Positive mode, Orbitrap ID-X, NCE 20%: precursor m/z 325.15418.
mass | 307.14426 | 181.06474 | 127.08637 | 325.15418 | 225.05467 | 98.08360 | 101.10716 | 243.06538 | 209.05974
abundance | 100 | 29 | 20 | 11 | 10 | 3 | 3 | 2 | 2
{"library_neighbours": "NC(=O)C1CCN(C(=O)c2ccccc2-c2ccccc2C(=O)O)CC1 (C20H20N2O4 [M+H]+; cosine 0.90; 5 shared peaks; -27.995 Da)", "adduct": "[M+H]+", "formula": "C19H20N2O3", "fragments": "307.14426 C19H19N2O2+, 181.06474 C13H9O+, 127.08637 C6H11N2O+", "neutral_losses": "H2O (water) to 307.14426", "groups": "carboxylic acid; amide; tertiary amine; benzene ring; piperazine", "smiles": "CN1CCN(C(=O)c2ccccc2-c2ccccc2C(=O)O)CC1"}
